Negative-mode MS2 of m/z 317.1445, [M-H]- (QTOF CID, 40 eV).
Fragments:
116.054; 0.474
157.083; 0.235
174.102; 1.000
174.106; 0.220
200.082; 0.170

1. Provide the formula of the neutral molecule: C16H22N4OS
2. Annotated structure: CN(C(=O)NCCCc1nc2ccccc2[nH]1)C1CCSC1
3. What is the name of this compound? 1-[3-(1H-1,3-benzodiazol-2-yl)propyl]-3-methyl-3-(thiolan-3-yl)urea
